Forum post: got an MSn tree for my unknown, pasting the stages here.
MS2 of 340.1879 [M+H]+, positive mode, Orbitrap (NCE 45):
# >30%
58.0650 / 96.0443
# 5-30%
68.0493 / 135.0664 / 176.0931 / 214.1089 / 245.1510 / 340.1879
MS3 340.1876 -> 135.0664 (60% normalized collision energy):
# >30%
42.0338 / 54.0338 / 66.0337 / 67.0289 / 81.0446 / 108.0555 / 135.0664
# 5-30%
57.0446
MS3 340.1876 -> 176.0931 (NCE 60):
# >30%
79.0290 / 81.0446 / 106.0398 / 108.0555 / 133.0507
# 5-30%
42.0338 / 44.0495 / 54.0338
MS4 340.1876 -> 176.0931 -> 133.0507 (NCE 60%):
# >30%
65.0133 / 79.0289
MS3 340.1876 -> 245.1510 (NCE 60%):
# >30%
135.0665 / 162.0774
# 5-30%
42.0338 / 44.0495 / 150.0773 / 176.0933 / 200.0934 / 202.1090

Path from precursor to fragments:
C17H22N7O+ -(C11H15N3O)-> C6H7N4+
C17H22N7O+ -(C9H12N2O)-> C8H10N5+ -(C2H5N)-> C6H5N4+
C17H22N7O+ -(C5H5NO)-> C12H17N6+
formula: C17H21N7O
smiles: Cc1cc(CN2CC3CN(c4ncnc5c4ncn5C)CC3C2)on1
